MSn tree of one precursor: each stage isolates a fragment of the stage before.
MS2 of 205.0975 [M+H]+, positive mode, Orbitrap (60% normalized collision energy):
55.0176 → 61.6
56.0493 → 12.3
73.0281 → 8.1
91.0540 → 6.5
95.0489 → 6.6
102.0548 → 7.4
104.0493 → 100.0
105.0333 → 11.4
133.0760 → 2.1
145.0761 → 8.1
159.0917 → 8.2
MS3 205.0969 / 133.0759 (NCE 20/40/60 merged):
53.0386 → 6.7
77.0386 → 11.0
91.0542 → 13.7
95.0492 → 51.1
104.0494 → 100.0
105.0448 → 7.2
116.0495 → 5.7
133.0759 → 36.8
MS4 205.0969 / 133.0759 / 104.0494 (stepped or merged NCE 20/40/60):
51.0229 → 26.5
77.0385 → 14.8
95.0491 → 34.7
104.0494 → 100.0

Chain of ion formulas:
C11H13N2O2+, minus C3H4O2 gives C8H9N2+, minus CH3N gives C7H6N+
FORMULA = C11H12N2O2
SMILES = O=C(O)C1CN=C(c2ccccc2)NC1
